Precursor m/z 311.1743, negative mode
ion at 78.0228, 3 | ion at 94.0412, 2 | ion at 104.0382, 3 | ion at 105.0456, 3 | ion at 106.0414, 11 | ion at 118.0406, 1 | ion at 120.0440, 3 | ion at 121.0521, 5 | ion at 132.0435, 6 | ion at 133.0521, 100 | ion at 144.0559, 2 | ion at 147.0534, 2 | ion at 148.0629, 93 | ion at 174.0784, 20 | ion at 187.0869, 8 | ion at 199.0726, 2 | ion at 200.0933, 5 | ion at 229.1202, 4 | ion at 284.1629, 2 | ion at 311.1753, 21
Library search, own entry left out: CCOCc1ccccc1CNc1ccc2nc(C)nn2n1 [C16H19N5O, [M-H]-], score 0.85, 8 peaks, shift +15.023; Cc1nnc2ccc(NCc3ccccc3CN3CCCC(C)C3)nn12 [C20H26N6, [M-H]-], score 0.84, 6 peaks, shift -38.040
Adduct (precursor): [M-H]-
Suggest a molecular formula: C15H20N8
Seeing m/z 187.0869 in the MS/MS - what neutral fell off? C6H10N3
Equivalents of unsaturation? 10
Groups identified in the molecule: piperidine; pyrazole
Structural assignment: N(c1ccc2nnc(C)n2n1)C1CCCN(c2cnn(C)c2)C1
Structure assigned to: 1-(1-methyl-1H-pyrazol-4-yl)-N-{3-methyl-[1,2,4]triazolo[4,3-b]pyridazin-6-yl}piperidin-3-amine
Which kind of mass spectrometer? Bruker timsTOF Pro 2
Which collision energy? 40 eV
Collision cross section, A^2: 177.3
